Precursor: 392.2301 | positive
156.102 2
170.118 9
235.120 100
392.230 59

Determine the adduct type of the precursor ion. [M+H]+
Assigned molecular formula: C19H29N5O4
Top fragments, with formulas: 235.120 C11H15N4O2+; 170.118 C9H16NO2+
Degrees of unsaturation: 8
Translate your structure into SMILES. CCCCn1c(=O)[nH]c(=O)c2c1nc(CN1CCC(C(=O)OCC)CC1)n2C
Which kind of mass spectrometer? Bruker timsTOF Pro 2
Energy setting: 20 eV
CCS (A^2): 199.9
